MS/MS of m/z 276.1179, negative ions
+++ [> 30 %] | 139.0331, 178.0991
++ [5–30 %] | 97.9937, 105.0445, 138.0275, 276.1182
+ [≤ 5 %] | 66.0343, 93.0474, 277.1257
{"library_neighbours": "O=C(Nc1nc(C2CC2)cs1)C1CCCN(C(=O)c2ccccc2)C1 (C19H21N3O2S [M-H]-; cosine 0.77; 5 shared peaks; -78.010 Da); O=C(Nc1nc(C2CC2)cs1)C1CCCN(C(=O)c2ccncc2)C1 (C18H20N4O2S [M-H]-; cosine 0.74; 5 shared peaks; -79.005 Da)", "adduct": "[M-H]-", "neutral_mass": "277.1249", "formula": "C14H19N3OS", "smiles": "O=C(Nc1nc(C2CC2)cs1)C1CC12CCNCC2", "instrument": "Bruker timsTOF Pro 2", "collision_energy": "40 eV", "ccs": "172.5"}
